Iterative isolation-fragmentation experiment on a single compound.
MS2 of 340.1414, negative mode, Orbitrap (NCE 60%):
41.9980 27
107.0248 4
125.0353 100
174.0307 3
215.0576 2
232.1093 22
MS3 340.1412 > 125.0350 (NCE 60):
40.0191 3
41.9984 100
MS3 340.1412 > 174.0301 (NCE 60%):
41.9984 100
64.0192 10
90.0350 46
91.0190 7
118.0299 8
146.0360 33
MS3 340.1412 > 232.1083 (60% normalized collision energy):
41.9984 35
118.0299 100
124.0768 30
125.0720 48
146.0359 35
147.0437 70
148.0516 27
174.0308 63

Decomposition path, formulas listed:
C17H18N5O3- -(C9H14N2O)-> C8H4N3O2-
C17H18N5O3- -(C5H4N2O)-> C12H14N3O2-
Fragmented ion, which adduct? [M-H]-
Based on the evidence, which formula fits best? C17H19N5O3
Assigned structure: Cc1cc(=O)nc(-n2nc(-c3ccco3)cc2NC(=O)C(C)(C)C)[nH]1
